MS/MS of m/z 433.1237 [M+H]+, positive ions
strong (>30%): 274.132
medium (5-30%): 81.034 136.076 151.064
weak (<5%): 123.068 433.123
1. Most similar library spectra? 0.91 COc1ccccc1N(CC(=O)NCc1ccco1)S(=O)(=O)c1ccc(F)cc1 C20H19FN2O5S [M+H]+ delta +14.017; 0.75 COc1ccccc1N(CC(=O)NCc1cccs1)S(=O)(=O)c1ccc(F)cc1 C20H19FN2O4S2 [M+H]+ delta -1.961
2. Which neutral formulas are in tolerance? C11H25ClF4N6OS2 (+1.9 ppm), C21H21FN2O5S (+2.1 ppm), C15H24Cl2F2N4O4 (+5.0 ppm), C20H27Cl2FN2OS (-9.5 ppm); 278 CHNOPSFCl formulas within 10 ppm
3. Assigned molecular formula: C21H21FN2O5S
4. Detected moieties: amide; methoxy; aniline nitrogen; sulfonamide; benzene ring; furan; aryl fluoride
5. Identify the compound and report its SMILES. c1ccoc1CN(C)C(=O)CN(c1ccccc1OC)S(=O)(=O)c1ccc(F)cc1
6. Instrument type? Bruker timsTOF Pro 2
7. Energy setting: 20 eV
8. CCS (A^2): 193.0
